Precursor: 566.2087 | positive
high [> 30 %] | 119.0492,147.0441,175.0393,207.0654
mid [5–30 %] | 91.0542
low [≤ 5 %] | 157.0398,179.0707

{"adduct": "[M+NH4]+", "candidate_formulas": "C23H32O15 (+1.4 ppm), C28H26ClFN6O3 (+1.8 ppm), C24H24F4N8OS (+3.4 ppm); 300 CHNOPSFCl formulas within 5 ppm", "formula": "C23H32O15", "rdbe": "8", "class": "Cinnamic acids and derivatives / Hydroxycinnamic acids and derivatives", "groups": "ester; phenol; alcohol; methoxy; glycoside; benzene ring", "smiles": "COc1cc(C=CC(=O)OC2C(O)C(CO)OC2(CO)OC2OC(CO)C(O)C(O)C2O)cc(OC)c1O", "name": "Sibiricose A6", "reported_from": "Polygala tenuifolia, Polygala sibirica, Asemeia floribunda, Polygala arillata", "instrument": "Orbitrap ID-X", "collision_energy": "NCE 60"}
